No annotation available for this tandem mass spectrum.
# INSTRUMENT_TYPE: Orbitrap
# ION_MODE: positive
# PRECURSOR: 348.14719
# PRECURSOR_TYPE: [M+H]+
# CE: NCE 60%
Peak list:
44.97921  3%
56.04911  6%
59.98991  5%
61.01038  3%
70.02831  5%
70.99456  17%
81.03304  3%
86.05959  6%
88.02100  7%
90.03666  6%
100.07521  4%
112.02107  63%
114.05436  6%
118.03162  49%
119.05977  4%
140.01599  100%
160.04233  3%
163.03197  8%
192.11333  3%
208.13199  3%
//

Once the [M+H]+ adduct is accounted for, M = 348.14719 - 1.0073 = 347.1399 Da.
Filtering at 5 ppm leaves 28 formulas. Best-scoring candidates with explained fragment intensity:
C15H25NO6S -1.0 ppm, 96%
C16H26FNO2S2 +2.9 ppm, 96%
C16H21N5O2S -4.8 ppm, 100%
Checked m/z 119.05977 again - fits C7H7N2+ under C16H21N5O2S, nothing fits under C15H25NO6S.
Scoring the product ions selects C16H21N5O2S (mass error -4.8 ppm, RDBE 9).
Reading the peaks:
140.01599 C6H6NOS+, loss of C10H16N4O
112.02107 C5H6NS+, loss of C11H16N4O2
86.05959 C4H8NO+, loss of C12H14N4OS
70.02831 C3H4NO+, loss of C13H18N4OS
56.04911 C3H6N+, loss of C13H16N4O2S
Assign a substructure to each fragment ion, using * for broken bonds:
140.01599 *C(=O)c1sc(C)nc1C
112.02107 *c1sc(C)nc1C
86.05959 *N1CCOCC1
Verdict: c1(C)cc(CNC(=O)c2sc(C)nc2C)nc(N2CCOCC2)n1 (formula C16H21N5O2S).
